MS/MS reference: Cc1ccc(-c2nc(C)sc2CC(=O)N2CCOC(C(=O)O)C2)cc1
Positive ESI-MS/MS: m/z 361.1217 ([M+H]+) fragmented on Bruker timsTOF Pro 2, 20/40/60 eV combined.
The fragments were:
Tall (>30%): [361.1225 [C18H21N2O4S+] 161.0429]
Medium (5-30%): [333.1277 [C17H21N2O3S+] 230.0644 [C13H12NOS+] 202.0693 [C12H12NS+] 128.0630]
Short (<5%): [189.0374 144.0811 86.0607 [C4H8NO+]]
Collision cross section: 186.2
